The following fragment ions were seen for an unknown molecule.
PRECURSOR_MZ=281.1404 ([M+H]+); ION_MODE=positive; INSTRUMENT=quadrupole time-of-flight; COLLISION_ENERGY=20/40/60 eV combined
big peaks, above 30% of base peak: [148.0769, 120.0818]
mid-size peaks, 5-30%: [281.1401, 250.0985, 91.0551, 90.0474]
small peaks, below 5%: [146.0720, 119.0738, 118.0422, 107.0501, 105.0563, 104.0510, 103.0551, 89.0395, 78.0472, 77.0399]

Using [M+H]+, the arithmetic 281.1404 - 1.0073 gives 280.1331 Da for M.
Against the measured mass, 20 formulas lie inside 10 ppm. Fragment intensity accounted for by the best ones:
C13H17FN4O2 -1.5 ppm, 100%
C16H16N4O +2.5 ppm, 99%
C14H21N2O2P -3.4 ppm, 99%
C15H21ClN2O -4.0 ppm, 99%
C13H20N4OS -9.5 ppm, 95%
Candidate C16H16N4O preferred (+2.5 ppm, RDBE 11); candidates such as C13H17FN4O2 achieve the same coverage only with more heteroatom kinds.
Explained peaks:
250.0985 C15H12N3O+, loss of methylamine (CH5N)
148.0769 C9H10NO+, loss of C7H7N3
146.0720 C8H8N3+, loss of C8H9NO
120.0818 C8H10N+, loss of C8H7N3O
119.0738 C8H9N+, loss of C8H8N3O
118.0422 C6H4N3+, loss of C10H13NO
107.0501 C7H7O+, loss of C9H10N4
91.0551 C7H7+, loss of C9H10N4O; benzyl/tropylium
90.0474 C7H6+, loss of C9H11N4O
Bond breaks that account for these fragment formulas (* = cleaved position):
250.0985 *C(=O)c1ccc(CN(C)c2ccc(C#N)cn2)cc1
148.0769 *Cc1ccc(C(=O)NC)cc1
146.0720 *CN(C)c1ccc(C#N)cn1
120.0818 *c1ccc(CN(*)C)cc1
ID: C(=O)(NC)c1ccc(CN(C)c2ccc(C#N)cn2)cc1  FORMULA: C16H16N4O
